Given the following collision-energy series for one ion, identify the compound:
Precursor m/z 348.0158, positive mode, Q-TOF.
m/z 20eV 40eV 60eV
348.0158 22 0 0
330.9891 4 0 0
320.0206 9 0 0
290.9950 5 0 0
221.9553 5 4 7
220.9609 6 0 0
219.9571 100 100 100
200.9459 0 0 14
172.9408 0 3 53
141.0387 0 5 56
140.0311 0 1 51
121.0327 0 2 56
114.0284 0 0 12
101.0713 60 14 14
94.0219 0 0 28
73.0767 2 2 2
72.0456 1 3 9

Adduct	[M+H]+
Fragments	219.9571 C7H5BrF2N+; 141.0387 C7H5F2N+; 140.0311 C7H4F2N+; 121.0327 C7H4FN+; 101.0713 C4H9N2O+
Formula	C12H12BrF2N3O2
Smiles	O=C1CN(C(=O)CNc2cc(Br)c(F)cc2F)CCN1
Name	4-{2-[(5-bromo-2,4-difluorophenyl)amino]acetyl}piperazin-2-one
